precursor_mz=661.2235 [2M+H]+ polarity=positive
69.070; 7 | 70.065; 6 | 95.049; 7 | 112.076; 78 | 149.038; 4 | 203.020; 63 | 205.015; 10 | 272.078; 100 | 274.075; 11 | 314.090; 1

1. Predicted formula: C14H22N2O3S2
2. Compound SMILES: CC(C)(C)c1ccc(S(=O)(=O)NC2(CC(N)=O)CCC2)s1
3. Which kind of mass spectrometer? Bruker timsTOF Pro 2
4. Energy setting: 60 eV
5. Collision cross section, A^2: 245.5
